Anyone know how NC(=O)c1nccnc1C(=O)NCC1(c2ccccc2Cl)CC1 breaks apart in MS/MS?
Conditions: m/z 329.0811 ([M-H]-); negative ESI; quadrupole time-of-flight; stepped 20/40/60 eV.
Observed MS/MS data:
Peak m/z	Relative
79.031	92
104.025	74
122.035	50
286.075	1000
311.071	78
329.082	249
CCS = 176.2
